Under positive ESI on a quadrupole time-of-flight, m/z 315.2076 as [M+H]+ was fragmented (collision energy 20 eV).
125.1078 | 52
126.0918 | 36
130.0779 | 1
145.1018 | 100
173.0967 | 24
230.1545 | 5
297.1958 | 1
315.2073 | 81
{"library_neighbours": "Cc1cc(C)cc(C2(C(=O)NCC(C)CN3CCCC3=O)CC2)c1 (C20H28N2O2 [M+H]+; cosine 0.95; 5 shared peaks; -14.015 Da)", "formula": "C19H26N2O2", "fragments": "230.1545 C15H20NO+, 173.0967 C12H13O+, 145.1018 C11H13+, 126.0918 C7H12NO+, 125.1078 C7H13N2+", "smiles": "Cc1cc(C)cc(C2(C(=O)NC(C)CN3CCCC3=O)CC2)c1"}
